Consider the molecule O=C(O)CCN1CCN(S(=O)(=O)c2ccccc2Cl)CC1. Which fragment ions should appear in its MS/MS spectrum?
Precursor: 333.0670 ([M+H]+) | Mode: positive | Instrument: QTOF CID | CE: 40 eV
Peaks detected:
Big peaks: 97.0763 [C5H9N2+], 99.0921 [C5H11N2+], 116.0709 [C5H10NO2+], 273.0462 [C11H14ClN2O2S+]
Mid-size peaks: 70.0656 [C4H8N+], 74.0605 [C3H8NO+], 115.0633 [C5H9NO2+]
